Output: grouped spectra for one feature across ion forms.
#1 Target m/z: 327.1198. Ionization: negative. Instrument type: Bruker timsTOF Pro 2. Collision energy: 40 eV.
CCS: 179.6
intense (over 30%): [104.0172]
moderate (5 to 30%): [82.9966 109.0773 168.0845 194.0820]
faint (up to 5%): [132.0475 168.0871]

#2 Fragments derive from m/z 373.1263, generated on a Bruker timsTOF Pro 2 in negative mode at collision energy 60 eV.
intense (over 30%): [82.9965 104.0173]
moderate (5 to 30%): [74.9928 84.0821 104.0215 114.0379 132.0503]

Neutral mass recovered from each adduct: 328.1271 from 327.1198 as [M-H]-; 328.1281 from 373.1263 as [M+HCOO]-.
{"formula": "C15H24N2O2S2", "fragments": "from the [M-H]- precursor, 168.0845 C9H14NS-, 132.0475 C5H10NOS-, 109.0773 C6H9N2-, 104.0172 C3H6NOS-, 82.9966 C4H3S-", "smiles": "CC(C)CC(NC(=O)NCC1(O)CCSC1)c1cccs1"}
